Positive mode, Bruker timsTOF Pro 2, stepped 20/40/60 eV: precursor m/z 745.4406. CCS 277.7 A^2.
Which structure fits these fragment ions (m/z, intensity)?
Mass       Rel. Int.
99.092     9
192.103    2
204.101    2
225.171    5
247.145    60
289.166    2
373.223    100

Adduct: [2M+H]+
Formula: C20H28N4O3
Fragments: 373.223 C20H29N4O3+, 247.145 C14H19N2O2+, 99.092 C5H11N2+
Name: 2-(3-methoxyphenyl)-1-(4-{[5-(2-methylpropyl)-1,2,4-oxadiazol-3-yl]methyl}piperazin-1-yl)ethan-1-one
Smiles: COc1cccc(CC(=O)N2CCN(Cc3noc(CC(C)C)n3)CC2)c1
